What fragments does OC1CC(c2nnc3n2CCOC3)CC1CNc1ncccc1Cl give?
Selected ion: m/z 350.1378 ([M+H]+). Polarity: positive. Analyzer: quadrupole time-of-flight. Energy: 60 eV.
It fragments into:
(204.1142, 38.5)|(160.0878, 39.8) C9H10N3+|(141.0221, 100.0) C6H6ClN2+|(111.9953, 40.7) C5H3ClN+|(106.0658, 84.5)|(82.0404, 14.7) C3H4N3+|(79.0548, 25.2) C6H7+|(77.0389, 30.7) C6H5+
Collision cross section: 179.3
